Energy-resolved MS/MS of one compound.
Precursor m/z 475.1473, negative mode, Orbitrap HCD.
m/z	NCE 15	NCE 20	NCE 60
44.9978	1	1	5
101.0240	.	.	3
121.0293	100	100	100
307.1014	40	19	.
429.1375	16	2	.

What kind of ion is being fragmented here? [M+HCOO]-. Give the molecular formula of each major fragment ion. 429.1375 C19H25O11-; 307.1014 C12H19O9-; 121.0293 C7H5O2-. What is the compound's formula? C19H26O11. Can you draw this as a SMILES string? O=C(OCC1OC(OC2COC(CO)C(O)C2O)C(O)C(O)C1O)c1ccccc1.
